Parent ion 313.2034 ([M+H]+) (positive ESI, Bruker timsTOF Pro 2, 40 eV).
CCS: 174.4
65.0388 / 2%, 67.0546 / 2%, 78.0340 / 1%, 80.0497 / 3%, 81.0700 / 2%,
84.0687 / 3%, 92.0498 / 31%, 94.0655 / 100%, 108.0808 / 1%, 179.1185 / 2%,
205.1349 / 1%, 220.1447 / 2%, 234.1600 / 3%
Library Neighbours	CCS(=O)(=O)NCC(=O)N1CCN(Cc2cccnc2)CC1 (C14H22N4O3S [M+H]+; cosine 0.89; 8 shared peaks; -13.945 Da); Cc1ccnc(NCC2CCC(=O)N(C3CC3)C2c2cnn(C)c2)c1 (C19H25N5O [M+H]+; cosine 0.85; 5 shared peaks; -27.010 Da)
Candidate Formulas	C10H26ClFN8 (+2.6 ppm), C18H24N4O (+3.6 ppm), C14H29FO6 (+4.2 ppm), C10H28N6O3S (+5.6 ppm); 18 CHNOPSFCl formulas within 10 ppm
Formula	C18H24N4O
Fragments	234.1600 C13H20N3O+; 94.0655 C6H8N+; 92.0498 C6H6N+
Smiles	N#CC1(C(=O)N2CCN(Cc3cccnc3)CC2)CCCCC1
